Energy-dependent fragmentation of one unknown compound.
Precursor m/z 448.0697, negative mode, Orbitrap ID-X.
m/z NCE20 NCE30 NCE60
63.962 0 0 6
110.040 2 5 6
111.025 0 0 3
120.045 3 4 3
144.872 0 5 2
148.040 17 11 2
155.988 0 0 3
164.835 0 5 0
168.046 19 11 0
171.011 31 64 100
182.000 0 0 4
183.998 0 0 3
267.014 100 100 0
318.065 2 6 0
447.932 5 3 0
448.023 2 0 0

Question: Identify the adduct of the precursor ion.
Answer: [M-H]-
Question: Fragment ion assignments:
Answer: 171.011 C7H7O3S-
Question: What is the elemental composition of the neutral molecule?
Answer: C21H20FNO5S2
Question: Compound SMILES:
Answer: c1(OCC(=O)NCC(c2cccs2)S(=O)(=O)c2ccc(OC)cc2)ccccc1F
